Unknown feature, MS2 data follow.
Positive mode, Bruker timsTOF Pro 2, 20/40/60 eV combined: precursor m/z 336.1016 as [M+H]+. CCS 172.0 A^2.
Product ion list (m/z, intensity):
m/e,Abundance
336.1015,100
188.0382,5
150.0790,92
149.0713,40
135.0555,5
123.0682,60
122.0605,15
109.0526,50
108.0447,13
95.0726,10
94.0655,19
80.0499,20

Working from [M+H]+: M = 336.1016 - 1.0073 = 335.0943 Da.
Elemental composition C15H17N3O4S (+1.0 ppm, RDBE 9), picked from 74 formulas within 10 ppm.
Given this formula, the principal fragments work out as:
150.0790 C8H10N2O+, loss of C7H8NO3S
149.0713 C8H9N2O+, loss of C7H9NO3S
123.0682 C7H9NO+, loss of C8H9N2O3S
122.0605 C7H8NO+, loss of C8H10N2O3S
109.0526 C6H7NO+, loss of C9H11N2O3S
108.0447 C6H6NO+, loss of C9H12N2O3S
95.0726 C6H9N+, loss of C9H9N2O4S
94.0655 C6H8N+, loss of C9H10N2O4S
80.0499 C5H6N+, loss of C10H12N2O4S
Cleavage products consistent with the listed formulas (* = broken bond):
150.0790 *N1CCOc2ncc(C)cc21
149.0713 *N1CCOc2ncc(C)cc21
123.0682 *c1cnccc1OCC
122.0605 *c1cnccc1OCC
Answer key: 4-ethoxy-3-({7-methyl-1H,2H,3H-pyrido[2,3-b][1,4]oxazin-1-yl}sulfonyl)pyridine (C15H17N3O4S); SMILES C1CN(S(=O)(=O)c2cnccc2OCC)c2cc(C)cnc2O1
